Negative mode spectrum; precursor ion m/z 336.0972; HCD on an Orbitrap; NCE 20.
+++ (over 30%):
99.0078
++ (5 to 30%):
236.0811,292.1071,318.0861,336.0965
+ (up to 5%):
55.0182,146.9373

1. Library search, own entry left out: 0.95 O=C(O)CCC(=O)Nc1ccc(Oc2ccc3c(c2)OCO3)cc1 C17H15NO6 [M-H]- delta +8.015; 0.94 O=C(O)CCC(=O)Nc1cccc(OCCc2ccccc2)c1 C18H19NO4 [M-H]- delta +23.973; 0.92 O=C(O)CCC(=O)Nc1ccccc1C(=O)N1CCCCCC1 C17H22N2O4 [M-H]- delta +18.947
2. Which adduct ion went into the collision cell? [M-H]-
3. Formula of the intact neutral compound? C18H15N3O4
4. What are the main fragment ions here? 318.0861 C18H12N3O3-, 292.1071 C17H14N3O2-, 236.0811 C14H10N3O-, 99.0078 C4H3O3-
5. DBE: 13
6. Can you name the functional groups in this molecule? carboxylic acid; amide; benzene ring; pyrazole
7. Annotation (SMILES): O=C(O)CCC(=O)Nc1ccc2c(cnn2C(=O)c2ccccc2)c1
